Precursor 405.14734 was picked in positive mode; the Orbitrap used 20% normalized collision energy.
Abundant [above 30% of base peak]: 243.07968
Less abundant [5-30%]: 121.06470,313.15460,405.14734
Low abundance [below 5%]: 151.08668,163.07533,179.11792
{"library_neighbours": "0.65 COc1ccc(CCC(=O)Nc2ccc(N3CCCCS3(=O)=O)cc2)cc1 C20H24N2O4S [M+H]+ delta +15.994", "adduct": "[M+H]+", "formula": "C20H24N2O5S", "precursor_ion": "C20H25N2O5S+", "groups": "amide, methoxy, aniline nitrogen, sulfonamide, benzene ring", "smiles": "COc1ccc(CCC(=O)Nc2cc(N3CCCS3(=O)=O)ccc2OC)cc1"}
